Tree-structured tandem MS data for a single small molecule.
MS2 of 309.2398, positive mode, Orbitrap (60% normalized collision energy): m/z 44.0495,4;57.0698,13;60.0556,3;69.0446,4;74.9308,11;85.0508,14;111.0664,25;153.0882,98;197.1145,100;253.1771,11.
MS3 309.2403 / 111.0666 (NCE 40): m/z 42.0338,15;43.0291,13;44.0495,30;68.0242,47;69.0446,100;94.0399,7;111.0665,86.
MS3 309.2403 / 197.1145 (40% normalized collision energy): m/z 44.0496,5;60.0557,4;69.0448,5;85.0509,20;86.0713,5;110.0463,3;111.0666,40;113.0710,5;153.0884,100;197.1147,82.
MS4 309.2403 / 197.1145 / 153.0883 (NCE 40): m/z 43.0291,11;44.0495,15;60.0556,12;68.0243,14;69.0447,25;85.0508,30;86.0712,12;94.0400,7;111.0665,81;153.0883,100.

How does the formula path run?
C15H29N6O+, minus C8H16 gives C7H13N6O+, minus C2H4O gives C5H9N6+
{"adduct": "[M+H]+", "formula": "C15H28N6O", "smiles": "CCC(C)Nc1nc(NC(C)(C)C)nc(N2CCOCC2)n1"}
